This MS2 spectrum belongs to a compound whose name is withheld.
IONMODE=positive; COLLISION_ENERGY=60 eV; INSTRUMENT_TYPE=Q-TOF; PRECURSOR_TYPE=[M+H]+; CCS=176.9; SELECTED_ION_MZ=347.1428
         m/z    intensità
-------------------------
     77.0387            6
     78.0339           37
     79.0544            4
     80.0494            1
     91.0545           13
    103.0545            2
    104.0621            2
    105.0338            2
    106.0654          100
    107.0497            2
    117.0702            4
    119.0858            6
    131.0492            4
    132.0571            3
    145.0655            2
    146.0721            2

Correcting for [M+H]+, the parent compound comes out at 347.1428 - 1.0073 = 346.1355 Da.
Elemental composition C18H22N2O3S (+1.2 ppm, RDBE 9), picked from 78 formulas within 10 ppm.
Interpreting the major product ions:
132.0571 C9H8O+, loss of C9H15N2O2S
131.0492 C9H7O+, loss of C9H16N2O2S
119.0858 C9H11+, loss of C9H12N2O3S
117.0702 C9H9+, loss of C9H14N2O3S
106.0654 C7H8N+, loss of C11H15NO3S
91.0545 C7H7+, loss of C11H16N2O3S; benzyl/tropylium
79.0544 C6H7+, loss of C12H16N2O3S
78.0339 C5H4N+, loss of C13H19NO3S
77.0387 C6H5+, loss of C12H18N2O3S; phenyl
Substructure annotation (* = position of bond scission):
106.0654 *C(C)c1ccccn1
78.0339 *c1ccccn1
Identified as CC(c1ccccn1)N(C)S(=O)(=O)c1cccc2c1OC(C)(C)C2 (molecular formula C18H22N2O3S).
